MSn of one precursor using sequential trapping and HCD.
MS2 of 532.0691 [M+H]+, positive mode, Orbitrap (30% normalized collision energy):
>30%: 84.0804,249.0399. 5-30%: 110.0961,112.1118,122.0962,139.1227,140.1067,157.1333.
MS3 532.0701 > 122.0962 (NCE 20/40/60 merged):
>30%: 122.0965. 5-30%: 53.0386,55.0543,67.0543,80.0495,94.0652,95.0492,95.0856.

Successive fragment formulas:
C21H22F3IN3O2+ -(C13H10F3IN2O2)-> C8H12N+
formula: C21H21F3IN3O2
class: Benzene and substituted derivatives / Benzoic acids and derivatives
name: Cobimetinib
smiles: O=C(c1ccc(F)c(F)c1Nc1ccc(I)cc1F)N1CC(O)(C2CCCCN2)C1
